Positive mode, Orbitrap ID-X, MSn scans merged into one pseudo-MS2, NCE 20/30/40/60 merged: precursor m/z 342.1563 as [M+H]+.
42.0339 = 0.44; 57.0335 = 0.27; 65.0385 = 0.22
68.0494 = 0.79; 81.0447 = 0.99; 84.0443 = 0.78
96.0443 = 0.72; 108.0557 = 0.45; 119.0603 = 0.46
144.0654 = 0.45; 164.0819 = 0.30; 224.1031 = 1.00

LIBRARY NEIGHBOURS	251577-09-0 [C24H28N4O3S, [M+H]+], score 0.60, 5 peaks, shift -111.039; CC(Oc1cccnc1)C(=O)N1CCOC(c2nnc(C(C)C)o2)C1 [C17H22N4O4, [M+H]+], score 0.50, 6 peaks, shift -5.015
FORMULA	C17H19N5O3
SMILES	COC(=O)C(C)(Cn1cnc2ccccc21)NC(=O)Cn1cccn1
